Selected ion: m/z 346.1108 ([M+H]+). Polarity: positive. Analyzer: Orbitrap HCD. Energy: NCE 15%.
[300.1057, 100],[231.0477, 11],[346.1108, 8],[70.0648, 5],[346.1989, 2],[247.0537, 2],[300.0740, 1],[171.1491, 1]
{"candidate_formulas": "C18H19NO4S (+0.1 ppm), C10H23N3O6S2 (+2.0 ppm), C13H20ClN5O2S (+2.6 ppm), C20H21Cl2N (-4.6 ppm), C9H20ClN5O7 (-4.6 ppm); 38 CHNOPSFCl formulas within 5 ppm", "formula": "C18H19NO4S", "neutral_losses": "CH2O2 (formic acid (or H2O + CO)) to 300.1057", "smiles": "O=C(O)C1CCCN1S(=O)(=O)c1ccc(-c2ccc(C)cc2)cc1"}
